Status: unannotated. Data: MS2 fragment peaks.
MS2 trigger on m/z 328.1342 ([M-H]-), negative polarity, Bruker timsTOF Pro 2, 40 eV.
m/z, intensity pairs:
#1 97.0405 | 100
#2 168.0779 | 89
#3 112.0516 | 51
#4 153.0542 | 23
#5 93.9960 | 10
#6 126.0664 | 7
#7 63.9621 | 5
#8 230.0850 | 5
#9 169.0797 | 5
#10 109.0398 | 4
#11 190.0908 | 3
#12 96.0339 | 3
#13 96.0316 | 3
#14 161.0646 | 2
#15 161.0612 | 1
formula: C14H23N3O4S
smiles: C(C(=O)Nc1cc(C)on1)N(C)S(=O)(=O)CC1CCCCC1
